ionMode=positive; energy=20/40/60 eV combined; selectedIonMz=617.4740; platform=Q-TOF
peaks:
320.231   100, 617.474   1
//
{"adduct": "[2M+Na]+", "neutral_mass": "297.2416", "formula": "C16H31N3O2", "fragments": "320.231 C16H31N3NaO2+"}
